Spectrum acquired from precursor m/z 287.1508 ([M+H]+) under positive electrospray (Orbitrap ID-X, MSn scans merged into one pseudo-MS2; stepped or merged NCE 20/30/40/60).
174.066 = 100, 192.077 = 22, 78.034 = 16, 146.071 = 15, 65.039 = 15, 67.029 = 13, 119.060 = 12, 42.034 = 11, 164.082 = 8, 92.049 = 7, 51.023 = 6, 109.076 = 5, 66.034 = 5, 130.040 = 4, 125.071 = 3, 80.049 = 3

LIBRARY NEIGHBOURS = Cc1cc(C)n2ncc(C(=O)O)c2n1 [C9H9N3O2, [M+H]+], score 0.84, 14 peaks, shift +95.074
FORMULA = C15H18N4O2
SMILES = Cc1cc(C)n2ncc(C(=O)N3CCOCC34CC4)c2n1
